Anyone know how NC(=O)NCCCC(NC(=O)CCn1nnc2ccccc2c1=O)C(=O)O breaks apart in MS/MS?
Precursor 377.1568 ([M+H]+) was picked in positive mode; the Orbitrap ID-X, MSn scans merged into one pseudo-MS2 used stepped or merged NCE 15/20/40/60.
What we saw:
strong (>30%): 121.0282 70.0649 192.0655 65.0385
medium (5-30%): 113.0708 150.0548 158.0924 146.0597 115.0865 229.1297 174.0551 332.1244
